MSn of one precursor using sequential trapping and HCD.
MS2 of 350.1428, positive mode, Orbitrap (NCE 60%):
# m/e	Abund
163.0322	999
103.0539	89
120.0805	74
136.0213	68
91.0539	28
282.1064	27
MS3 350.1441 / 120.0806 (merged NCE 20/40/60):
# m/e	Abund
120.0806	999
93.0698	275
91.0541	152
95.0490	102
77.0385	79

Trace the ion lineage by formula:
C19H20N5S+, minus C11H10N4S gives C8H10N+
- Precursor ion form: [M+H]+
- Best-fit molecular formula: C19H19N5S
- In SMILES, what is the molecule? Cc1nc(NCc2ccccc2Cn2ccnc2)c2c(C)csc2n1
